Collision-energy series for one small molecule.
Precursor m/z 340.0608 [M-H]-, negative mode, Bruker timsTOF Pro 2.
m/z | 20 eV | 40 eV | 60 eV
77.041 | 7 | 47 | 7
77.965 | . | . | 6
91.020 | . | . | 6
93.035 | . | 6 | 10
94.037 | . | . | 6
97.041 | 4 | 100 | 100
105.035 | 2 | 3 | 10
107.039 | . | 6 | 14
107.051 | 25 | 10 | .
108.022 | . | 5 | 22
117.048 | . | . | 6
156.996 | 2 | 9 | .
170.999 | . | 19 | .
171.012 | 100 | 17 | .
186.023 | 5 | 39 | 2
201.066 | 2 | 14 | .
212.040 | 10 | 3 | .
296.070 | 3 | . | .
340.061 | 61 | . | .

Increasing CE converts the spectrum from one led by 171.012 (C7H7O3S-) to one led by 97.041 (C4H5N2O-).
Write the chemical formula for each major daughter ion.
186.023 C7H8NO3S-, 171.012 C7H7O3S-, 108.022 C4H2N3O-, 107.051 C7H7O-, 97.041 C4H5N2O-, 93.035 C6H5O-, 77.041 C6H5-
Candidate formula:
C13H15N3O6S
SMILES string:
COc1cc(C(=O)O)ccc1S(=O)(=O)NCCc1nc(C)no1
